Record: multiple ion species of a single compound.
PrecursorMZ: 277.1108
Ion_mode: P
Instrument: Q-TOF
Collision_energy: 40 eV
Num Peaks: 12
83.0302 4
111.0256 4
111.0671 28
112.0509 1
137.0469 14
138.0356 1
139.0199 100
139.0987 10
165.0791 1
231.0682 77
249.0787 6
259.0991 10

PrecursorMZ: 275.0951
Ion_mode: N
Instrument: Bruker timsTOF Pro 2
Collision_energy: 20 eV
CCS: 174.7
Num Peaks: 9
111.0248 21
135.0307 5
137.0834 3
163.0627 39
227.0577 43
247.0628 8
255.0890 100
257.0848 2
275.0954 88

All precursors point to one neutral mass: 276.1035 from 277.1108 as [M+H]+, 276.1024 from 275.0951 as [M-H]-.
Q: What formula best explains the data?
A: C13H13FN4O2
Q: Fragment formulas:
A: from the [M+H]+ precursor, 259.0991 C13H12FN4O+, 249.0787 C11H10FN4O2+, 231.0682 C11H8FN4O+, 139.0199 C7H4FO2+, 83.0302 C5H4F+
Q: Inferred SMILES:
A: O=C(Nc1n[nH]c(C2CCC2)n1)c1ccc(O)cc1F
